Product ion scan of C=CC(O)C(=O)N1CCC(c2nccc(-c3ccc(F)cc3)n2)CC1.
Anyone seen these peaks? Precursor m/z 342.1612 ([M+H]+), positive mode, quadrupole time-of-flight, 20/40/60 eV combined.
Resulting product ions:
{342.162 73 | 324.151 100 | 296.157 57 | 256.125 26 | 241.114 63 | 225.083 26 | 213.082 30 | 212.075 33}
